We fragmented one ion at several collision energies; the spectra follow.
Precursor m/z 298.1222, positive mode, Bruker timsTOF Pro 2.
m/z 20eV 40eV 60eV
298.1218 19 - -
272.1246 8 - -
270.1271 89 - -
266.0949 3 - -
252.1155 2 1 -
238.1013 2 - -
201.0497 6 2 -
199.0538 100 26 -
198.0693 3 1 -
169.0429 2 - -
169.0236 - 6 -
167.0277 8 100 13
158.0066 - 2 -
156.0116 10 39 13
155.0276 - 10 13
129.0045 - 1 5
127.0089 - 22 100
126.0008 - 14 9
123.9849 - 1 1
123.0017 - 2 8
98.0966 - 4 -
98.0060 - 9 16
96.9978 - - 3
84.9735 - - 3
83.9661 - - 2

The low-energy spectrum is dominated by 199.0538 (C8H11N2O2S+), the high-energy spectrum by 127.0089 (C5H5NOS+).
{"adduct": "[M+H]+", "fragments": "270.1271 C12H20N3O2S+, 199.0538 C8H11N2O2S+, 167.0277 C7H7N2OS+, 156.0116 C6H6NO2S+, 155.0276 C6H7N2OS+, 127.0089 C5H5NOS+, 126.0008 C5H4NOS+, 98.0060 C4H4NS+", "formula": "C13H19N3O3S", "smiles": "s1cc(C(=O)N2CCNC(=O)C2C(C)C)nc1COC"}
